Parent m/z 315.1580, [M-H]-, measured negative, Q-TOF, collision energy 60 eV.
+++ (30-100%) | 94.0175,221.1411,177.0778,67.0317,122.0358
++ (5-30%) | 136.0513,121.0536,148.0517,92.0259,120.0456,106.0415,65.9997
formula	C15H20N6O2
smiles	CCCC1CN(C(=O)c2cn[nH]c2)CCN1C(=O)c1cn[nH]c1
